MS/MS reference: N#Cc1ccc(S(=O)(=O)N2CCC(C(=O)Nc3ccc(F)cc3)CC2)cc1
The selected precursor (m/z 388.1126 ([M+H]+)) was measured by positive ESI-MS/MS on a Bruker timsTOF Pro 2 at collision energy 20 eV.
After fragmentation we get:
112.0557:3, 195.0229:15, 249.0701:100, 251.0677:7, 277.0648:31, 279.0637:3, 388.1134:6
CCS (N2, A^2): 191.4
